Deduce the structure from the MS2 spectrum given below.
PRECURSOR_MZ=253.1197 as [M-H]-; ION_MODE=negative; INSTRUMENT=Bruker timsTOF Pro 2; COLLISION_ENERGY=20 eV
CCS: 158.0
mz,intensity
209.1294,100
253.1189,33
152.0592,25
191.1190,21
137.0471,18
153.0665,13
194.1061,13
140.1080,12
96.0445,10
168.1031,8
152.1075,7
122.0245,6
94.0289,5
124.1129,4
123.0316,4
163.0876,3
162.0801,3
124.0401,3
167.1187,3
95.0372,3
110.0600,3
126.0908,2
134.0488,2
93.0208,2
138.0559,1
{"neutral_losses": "CO2 (carbon dioxide) to 209.1294", "formula": "C12H18N2O4", "name": "2-[N-(butan-2-yl)-1-(3,5-dimethyl-1,2-oxazol-4-yl)formamido]acetic acid", "smiles": "CCC(C)N(CC(=O)O)C(=O)c1c(C)noc1C"}
